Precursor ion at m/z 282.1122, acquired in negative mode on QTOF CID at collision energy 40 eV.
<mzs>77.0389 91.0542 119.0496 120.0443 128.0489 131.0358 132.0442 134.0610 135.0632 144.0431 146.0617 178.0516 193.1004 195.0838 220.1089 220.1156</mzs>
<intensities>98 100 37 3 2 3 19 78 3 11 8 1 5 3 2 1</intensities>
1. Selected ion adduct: [M-H]-
2. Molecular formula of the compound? C17H17NO3
3. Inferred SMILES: O=C(O)CN(CCc1ccccc1)C(=O)c1ccccc1
